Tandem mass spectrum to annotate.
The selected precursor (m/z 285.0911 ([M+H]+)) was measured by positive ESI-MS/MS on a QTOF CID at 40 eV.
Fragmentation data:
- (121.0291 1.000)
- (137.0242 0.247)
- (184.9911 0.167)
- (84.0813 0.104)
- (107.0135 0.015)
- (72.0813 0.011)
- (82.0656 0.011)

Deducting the [M+H]+ adduct from the precursor gives 285.0911 - 1.0073 = 284.0838 Da.
Taking C12H16N2O4S from the 41 candidates at 10 ppm (+2.6 ppm error, RDBE 6).
The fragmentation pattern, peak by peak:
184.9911 C7H5O4S+, loss of C5H12N2
121.0291 C7H5O2+, loss of C5H12N2O2S
84.0813 C5H10N+, loss of C7H7NO4S
Bond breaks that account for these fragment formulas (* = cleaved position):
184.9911 *S(=O)(=O)c1ccc2c(c1)OCO2
121.0291 *c1ccc2c(c1)OCO2
Record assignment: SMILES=CC1C(N)CCN1S(=O)(=O)c1ccc2c(c1)OCO2; formula=C12H16N2O4S
